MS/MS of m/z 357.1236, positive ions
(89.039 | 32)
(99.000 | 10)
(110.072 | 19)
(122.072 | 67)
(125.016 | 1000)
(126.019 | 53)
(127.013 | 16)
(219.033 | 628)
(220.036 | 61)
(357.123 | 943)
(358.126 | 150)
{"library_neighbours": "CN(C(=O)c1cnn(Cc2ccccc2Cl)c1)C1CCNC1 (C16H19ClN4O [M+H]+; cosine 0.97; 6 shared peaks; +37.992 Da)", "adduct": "[M+H]+", "formula": "C17H17ClN6O", "fragments": "219.033 C11H8ClN2O+, 125.016 C7H6Cl+, 122.072 C6H8N3+", "smiles": "c1ccc(Cl)c(Cn2cc(C(=O)NCc3nnc4n3CCC4)cn2)c1", "instrument": "Bruker timsTOF Pro 2", "collision_energy": "20/40/60 eV combined", "ccs": "193.0"}
